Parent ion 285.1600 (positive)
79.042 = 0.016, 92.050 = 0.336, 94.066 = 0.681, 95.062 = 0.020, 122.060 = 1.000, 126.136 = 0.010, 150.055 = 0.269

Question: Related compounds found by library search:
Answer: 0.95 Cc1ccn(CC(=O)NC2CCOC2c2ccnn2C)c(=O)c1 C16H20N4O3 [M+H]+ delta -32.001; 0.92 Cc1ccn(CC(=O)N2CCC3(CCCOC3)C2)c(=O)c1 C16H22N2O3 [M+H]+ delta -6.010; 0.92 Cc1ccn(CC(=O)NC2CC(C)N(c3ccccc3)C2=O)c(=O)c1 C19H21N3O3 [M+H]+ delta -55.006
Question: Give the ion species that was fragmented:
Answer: [M+H]+
Question: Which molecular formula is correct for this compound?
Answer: C17H20N2O2
Question: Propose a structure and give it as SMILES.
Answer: Cc1ccc(OCC(=O)Nc2c(C)cc(C)cc2C)nc1
Question: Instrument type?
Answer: Bruker timsTOF Pro 2
Question: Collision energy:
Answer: 40 eV
Question: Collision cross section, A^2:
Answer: 237.8
